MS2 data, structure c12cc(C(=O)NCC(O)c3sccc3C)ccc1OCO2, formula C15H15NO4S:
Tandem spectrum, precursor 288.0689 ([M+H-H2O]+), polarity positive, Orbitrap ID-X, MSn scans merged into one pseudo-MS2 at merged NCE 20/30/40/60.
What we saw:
149.023=100 <C8H5O3+>|65.039=75 <C5H5+>|121.028=29 <C7H5O2+>|288.069=4 <C15H14NO3S+>|139.039=3|63.023=2 <C5H3+>
